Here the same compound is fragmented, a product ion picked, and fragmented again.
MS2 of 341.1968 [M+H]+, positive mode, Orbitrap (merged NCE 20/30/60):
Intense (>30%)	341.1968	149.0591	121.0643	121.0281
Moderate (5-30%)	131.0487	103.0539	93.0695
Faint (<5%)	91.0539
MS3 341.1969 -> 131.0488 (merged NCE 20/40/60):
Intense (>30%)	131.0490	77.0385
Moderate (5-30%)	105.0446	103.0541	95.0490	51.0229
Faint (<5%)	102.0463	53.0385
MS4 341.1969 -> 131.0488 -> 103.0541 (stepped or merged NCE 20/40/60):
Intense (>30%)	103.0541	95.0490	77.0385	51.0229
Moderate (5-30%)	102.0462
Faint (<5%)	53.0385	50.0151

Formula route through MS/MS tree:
C19H25N4O2+ -(C10H18N4O)-> C9H7O+ -(CO)-> C8H7+
- Deduce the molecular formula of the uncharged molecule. C19H24N4O2
- What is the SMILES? CCOc1ccccc1C(=O)N1CCC(c2nc(C3CC3)n[nH]2)CC1
- Exam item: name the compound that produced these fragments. 4-(5-CYCLOPROPYL-4H-1,2,4-TRIAZOL-3-YL)-1-(2-ETHOXYBENZOYL)PIPERIDINE
